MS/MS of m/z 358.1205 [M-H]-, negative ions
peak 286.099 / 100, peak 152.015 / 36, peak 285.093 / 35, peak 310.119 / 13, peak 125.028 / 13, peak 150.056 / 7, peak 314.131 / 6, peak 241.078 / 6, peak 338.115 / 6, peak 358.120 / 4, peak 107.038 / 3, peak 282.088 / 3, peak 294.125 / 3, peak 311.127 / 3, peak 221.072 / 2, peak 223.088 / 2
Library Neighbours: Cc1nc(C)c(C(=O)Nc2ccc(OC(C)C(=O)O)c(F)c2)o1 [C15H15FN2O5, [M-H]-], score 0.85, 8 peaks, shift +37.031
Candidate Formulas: C18H18FN3O4 (-1.0 ppm), C12H19FN7O3P (+1.9 ppm), C13H27ClFN3OS2 (+2.7 ppm), C10H19F2N5O7 (+7.0 ppm); 85 CHNOPSFCl formulas within 10 ppm
Formula: C18H18FN3O4
Precursor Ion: C18H17FN3O4-
Fragments: 338.115 C18H16N3O4-, 314.131 C17H17FN3O2-, 310.119 C17H16N3O3-, 241.078 C14H10FN2O-, 152.015 C7H3FNO2-, 150.056 C8H8NO2-, 125.028 C6H4FNO-, 107.038 C6H5NO-
Neutral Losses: FH (hydrogen fluoride) to 338.115, CO2 (carbon dioxide) to 314.131
Groups: carboxylic acid; amide; benzene ring; pyrimidine; aryl fluoride
Smiles: CC(Oc1ccc(NC(=O)C2CCc3ncncc3C2)cc1F)C(=O)O
Instrument: Bruker timsTOF Pro 2
Collision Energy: 20/40/60 eV combined
Ccs: 199.4
